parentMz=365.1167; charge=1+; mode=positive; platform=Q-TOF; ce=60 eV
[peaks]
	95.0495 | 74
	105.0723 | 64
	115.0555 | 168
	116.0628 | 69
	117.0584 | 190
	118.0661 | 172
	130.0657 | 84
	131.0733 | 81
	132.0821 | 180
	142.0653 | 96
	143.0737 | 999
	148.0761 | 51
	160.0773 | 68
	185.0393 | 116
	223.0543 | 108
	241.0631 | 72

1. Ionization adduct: [M+H]+
2. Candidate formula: C17H20N2O5S
3. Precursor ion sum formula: C17H21N2O5S+
4. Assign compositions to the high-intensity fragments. 143.0737 C10H9N+, 132.0821 C9H10N+, 117.0584 C8H7N+
5. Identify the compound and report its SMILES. c1cc(S(=O)(=O)NC(COC)c2ccco2)cc2c1NC(=O)CCC2
6. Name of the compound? N-[1-(furan-2-yl)-2-methoxyethyl]-2-oxo-2,3,4,5-tetrahydro-1H-1-benzazepine-7-sulfonamide
